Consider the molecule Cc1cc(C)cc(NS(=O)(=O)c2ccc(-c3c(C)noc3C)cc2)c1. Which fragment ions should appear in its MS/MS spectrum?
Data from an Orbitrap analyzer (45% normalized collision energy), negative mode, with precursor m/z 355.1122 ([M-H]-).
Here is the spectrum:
data <- data.frame(mz = c(119.0734, 120.0811, 129.0576, 171.0681, 172.0759, 174.0551, 222.1278, 248.1311, 276.1258, 286.0897, 314.0846, 355.1107),
  I = c(0.18, 0.45, 0.13, 0.75, 0.40, 0.12, 1.00, 0.23, 0.55, 0.11, 0.58, 0.20))
